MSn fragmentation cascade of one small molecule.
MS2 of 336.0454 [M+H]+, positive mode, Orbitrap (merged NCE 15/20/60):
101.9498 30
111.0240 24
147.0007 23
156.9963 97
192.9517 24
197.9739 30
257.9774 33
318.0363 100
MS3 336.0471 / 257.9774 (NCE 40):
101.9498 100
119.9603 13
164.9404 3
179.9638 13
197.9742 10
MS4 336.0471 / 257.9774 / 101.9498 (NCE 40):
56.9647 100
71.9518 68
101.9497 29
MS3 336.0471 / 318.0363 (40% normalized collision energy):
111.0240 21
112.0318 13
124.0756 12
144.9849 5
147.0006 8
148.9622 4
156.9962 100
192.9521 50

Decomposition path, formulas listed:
C13H16ClFNO4S+, minus H2O gives C13H14ClFNO3S+
Formula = C13H15ClFNO4S
Smiles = O=C(O)CCC1CCCN1S(=O)(=O)c1cc(F)ccc1Cl
